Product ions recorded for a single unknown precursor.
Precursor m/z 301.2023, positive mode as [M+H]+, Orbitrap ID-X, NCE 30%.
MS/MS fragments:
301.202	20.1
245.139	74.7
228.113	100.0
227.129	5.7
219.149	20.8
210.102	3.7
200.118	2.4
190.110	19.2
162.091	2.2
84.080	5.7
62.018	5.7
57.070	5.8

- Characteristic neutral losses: C4H8 (butene) to 245.139
- Anyone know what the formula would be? C17H24N4O
- Candidate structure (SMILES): C(C)(C)(C)NC(=O)C1CCN(c2nc(C)cc(C)c2C#N)C1
